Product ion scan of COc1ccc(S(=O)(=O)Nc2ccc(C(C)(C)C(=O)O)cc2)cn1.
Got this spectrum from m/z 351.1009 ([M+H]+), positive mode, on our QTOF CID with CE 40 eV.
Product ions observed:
- low abundance, ≤ 5 %: 93.022, 94.030, 106.065, 107.087, 118.065, 124.039
- less abundant, 5–30 %: 93.058, 120.081, 132.081, 156.012, 172.007
- abundant, > 30 %: 108.045, 109.052, 133.089, 134.097, 305.096
Collision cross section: 172.6
